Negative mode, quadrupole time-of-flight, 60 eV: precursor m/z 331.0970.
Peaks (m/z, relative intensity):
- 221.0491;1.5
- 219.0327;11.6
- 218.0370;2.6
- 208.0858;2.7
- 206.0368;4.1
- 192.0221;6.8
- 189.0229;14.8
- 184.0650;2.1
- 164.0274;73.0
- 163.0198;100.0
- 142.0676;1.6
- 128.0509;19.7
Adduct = [M-H]-
Formula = C16H17ClN4O2
Groups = amide, urea, benzene ring, indole, aryl chloride
Smiles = c12cc(Cl)cc(C)c1[nH]c(C(=O)N1CC(N3CCNC3=O)C1)c2
Name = 1-[1-(5-chloro-7-methyl-1H-indole-2-carbonyl)azetidin-3-yl]imidazolidin-2-one
